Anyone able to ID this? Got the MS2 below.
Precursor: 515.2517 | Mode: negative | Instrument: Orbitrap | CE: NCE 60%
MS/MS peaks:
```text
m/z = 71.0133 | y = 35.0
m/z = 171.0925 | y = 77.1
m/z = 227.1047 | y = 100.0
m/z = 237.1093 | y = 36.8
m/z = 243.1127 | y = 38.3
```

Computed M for [M-H]-: 515.2517 + 1.0073 = 516.2590
Formula: C29H35F3N2O3, -1.9 ppm, RDBE 12 (one of 118 candidates at 5 ppm).
Product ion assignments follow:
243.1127 C14H15N2O2-, loss of C15H19F3O
237.1093 C14H15F2O-, loss of C15H19FN2O2
227.1047 C13H14F3-, loss of C16H20N2O3
171.0925 C11H11N2-, loss of C18H23F3O3
71.0133 C3H3O2-, loss of C26H31F3N2O
Bond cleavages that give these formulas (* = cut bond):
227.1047 *c1ccc(C2CCCCC2)c(C(F)(F)F)c1
Compound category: Benzenoids > Benzene and substituted derivatives > Trifluoromethylbenzenes
The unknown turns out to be Siponimod; its formula is C29H35F3N2O3 and its SMILES is CCc1cc(C(C)=NOCc2ccc(C3CCCCC3)c(C(F)(F)F)c2)ccc1CN1CC(C(=O)O)C1.
Record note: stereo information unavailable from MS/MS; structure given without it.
